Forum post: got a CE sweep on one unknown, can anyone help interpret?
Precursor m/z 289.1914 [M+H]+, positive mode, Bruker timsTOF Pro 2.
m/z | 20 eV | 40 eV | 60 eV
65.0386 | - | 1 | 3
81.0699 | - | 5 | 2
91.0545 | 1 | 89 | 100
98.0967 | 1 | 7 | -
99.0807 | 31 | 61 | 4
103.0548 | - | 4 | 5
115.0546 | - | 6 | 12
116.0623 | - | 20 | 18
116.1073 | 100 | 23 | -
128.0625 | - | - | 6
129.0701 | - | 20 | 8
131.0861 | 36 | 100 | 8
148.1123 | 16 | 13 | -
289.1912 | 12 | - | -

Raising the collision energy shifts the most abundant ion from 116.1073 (C6H14NO+) to 91.0545 (C7H7+).
Formula	C17H24N2O2
Smiles	CC(NC(=O)NC(c1ccccc1)C1CC1)C1CCCO1
